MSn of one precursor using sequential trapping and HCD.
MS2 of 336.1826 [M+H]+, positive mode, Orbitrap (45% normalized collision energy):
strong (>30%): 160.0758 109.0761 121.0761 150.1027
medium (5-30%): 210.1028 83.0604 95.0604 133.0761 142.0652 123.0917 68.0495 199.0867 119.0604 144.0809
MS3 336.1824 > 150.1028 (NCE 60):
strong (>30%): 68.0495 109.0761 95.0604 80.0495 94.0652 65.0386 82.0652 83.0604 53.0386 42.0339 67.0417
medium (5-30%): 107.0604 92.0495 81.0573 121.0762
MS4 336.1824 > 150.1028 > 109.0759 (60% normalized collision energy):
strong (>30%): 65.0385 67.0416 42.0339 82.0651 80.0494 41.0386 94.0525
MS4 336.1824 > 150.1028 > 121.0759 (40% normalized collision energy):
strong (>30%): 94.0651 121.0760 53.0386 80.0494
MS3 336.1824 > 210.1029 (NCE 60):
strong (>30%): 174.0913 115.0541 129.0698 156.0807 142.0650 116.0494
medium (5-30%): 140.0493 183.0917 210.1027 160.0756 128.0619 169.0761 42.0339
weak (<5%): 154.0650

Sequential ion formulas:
C19H22N5O+ -(C11H10N2O)-> C8H12N3+ -(C2H3N)-> C6H9N2+
C19H22N5O+ -(C11H10N2O)-> C8H12N3+ -(CH3N)-> C7H9N2+
C19H22N5O+ -(C6H10N2O)-> C13H12N3+
State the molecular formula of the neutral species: C19H21N5O. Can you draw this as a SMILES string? Cc1cc(C(=O)N2CC(N)C(c3cn(C)cn3)C2)nc2ccccc12. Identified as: rac-(3R,4S)-4-(1-methyl-1H-imidazol-4-yl)-1-(4-methylquinoline-2-carbonyl)pyrrolidin-3-amine.
